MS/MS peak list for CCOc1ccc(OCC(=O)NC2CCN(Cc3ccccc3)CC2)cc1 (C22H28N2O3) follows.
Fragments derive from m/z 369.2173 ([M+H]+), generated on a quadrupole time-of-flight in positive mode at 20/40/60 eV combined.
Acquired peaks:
	65.0390   2
	82.0655   13
	84.0811   3
	91.0549   100
	106.0661   3
	174.1284   13
	369.2182   95
